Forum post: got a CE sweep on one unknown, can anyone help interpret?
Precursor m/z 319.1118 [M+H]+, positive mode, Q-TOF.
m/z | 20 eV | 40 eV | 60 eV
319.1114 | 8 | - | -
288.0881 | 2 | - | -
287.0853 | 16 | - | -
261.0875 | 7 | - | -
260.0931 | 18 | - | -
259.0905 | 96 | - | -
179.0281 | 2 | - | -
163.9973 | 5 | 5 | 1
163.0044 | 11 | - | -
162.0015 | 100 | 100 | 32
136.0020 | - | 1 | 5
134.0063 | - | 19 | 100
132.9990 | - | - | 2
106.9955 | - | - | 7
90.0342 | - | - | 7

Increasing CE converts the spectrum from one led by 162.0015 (C8H4NOS+) to one led by 134.0063 (C7H4NS+).
- Assign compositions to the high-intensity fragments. 287.0853 C15H15N2O2S+, 259.0905 C14H15N2OS+, 162.0015 C8H4NOS+, 134.0063 C7H4NS+
- Determine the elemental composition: C16H18N2O3S
- Top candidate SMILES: COC(=O)C1(NC(=O)c2ccc3ncsc3c2)CCCCC1
